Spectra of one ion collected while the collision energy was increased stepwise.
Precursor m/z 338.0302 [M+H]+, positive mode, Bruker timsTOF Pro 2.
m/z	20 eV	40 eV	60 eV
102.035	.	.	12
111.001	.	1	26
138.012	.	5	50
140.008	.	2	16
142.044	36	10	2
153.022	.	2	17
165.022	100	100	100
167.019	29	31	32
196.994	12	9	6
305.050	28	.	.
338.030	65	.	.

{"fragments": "196.994 C8H6ClN2S+, 153.022 C7H6ClN2+, 142.044 C5H8N3S+, 138.012 C5H4N3S+, 111.001 C4H3N2S+, 102.035 C7H4N+", "formula": "C13H12ClN5S2", "smiles": "Clc1ccc2[nH]c(CSc3nnc(NC4CC4)s3)nc2c1", "name": "5-{[(5-chloro-1H-1,3-benzodiazol-2-yl)methyl]sulfanyl}-N-cyclopropyl-1,3,4-thiadiazol-2-amine"}
